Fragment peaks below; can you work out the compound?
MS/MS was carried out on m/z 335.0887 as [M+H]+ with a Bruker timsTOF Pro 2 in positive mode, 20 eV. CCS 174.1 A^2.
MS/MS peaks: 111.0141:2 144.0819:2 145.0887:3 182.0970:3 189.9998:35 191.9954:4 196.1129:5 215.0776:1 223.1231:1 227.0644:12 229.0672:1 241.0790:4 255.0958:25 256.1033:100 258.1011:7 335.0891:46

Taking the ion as [M+H]+, the neutral mass is 335.0887 - 1.0073 = 334.0814 Da.
96 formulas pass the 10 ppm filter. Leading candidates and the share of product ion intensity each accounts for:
C9H15F4N4O3P -1.1 ppm, 95%
C16H18N2O2S2 +1.4 ppm, 93%
C12H14F3N4O2P +2.3 ppm, 82%
C14H20FO4PS +3.1 ppm, 93%
C11H19ClF3N2O2P -3.2 ppm, 91%
Fragment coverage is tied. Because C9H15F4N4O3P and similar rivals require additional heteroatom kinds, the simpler C16H18N2O2S2 is chosen (+1.4 ppm; RDBE 9).
Main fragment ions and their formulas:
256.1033 C15H16N2S+, loss of CH3O2S
255.0958 C15H15N2S+, loss of CH4O2S
241.0790 C14H13N2S+, loss of C2H6O2S
227.0644 C13H11N2S+, loss of C3H8O2S
189.9998 C6H8NO2S2+, loss of C10H11N
Bond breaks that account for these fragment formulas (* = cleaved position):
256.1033 *Cc1nc(CN(CC)c2cccc(C#C)c2)cs1
255.0958 *Cc1nc(CN(CC)c2cccc(C#C)c2)cs1
241.0790 *c1nc(CN(CC)c2cccc(C#C)c2)cs1
189.9998 *Cc1csc(CS(C)(=O)=O)n1
Our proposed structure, C#Cc1cccc(N(CC)Cc2csc(CS(C)(=O)=O)n2)c1, matches the formula C16H18N2O2S2.
